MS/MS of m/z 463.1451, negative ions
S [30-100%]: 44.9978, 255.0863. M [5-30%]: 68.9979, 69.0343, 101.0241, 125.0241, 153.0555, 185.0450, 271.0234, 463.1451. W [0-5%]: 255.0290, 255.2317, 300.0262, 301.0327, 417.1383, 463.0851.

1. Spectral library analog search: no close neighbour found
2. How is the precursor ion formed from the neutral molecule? [M+HCOO]-
3. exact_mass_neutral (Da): 418.1475
4. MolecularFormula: C18H26O11
5. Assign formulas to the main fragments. 255.0863 C12H15O6-; 185.0450 C8H9O5-; 153.0555 C8H9O3-; 101.0241 C4H5O3-; 44.9978 CHO2-
6. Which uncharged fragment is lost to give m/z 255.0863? C7H12O7
7. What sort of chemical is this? Terpene glycosides
8. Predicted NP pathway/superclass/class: Terpenoids; Monoterpenoids
9. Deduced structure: O=C(CC1C(C(=O)OC)=COC(OC2OC(CO)C(O)C(O)C2O)C1=CC)OC
10. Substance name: oleoside dimethyl ester
11. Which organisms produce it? Fraxinus excelsior, Ligustrum lucidum, Olea europaea, among others
12. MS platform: Orbitrap ID-X
13. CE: merged NCE 15/20/60
